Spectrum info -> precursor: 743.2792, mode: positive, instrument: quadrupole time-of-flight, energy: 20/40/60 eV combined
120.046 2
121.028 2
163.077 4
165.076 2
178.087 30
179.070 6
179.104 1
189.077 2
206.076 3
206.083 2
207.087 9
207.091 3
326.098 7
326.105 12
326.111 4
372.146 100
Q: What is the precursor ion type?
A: [2M+H]+
Q: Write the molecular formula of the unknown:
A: C20H21NO6
Q: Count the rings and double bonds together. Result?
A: 11
Q: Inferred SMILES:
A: CCOC(=O)c1ccc(OCC(=O)Nc2ccc3c(c2)OCCCO3)cc1
